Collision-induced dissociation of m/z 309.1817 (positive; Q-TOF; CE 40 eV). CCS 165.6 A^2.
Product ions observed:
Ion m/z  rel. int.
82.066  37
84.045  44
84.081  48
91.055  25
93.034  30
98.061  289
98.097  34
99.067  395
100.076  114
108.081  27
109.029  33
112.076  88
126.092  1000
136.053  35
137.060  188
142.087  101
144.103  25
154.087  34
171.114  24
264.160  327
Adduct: [M+H]+
Formula: C16H24N2O4
Smiles: C(N)(=O)C1C(C)OCCN1CCOc1ccccc1OCC
